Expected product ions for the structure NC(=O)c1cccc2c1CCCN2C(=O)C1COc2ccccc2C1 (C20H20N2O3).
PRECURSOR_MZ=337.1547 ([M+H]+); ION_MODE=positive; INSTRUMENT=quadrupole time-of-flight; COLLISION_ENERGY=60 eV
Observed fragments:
tall (30-100%): [77.039, 79.055, 105.071, 106.066]
medium (5-30%): [103.054, 130.065, 133.066, 186.091]
Collision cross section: 254.7
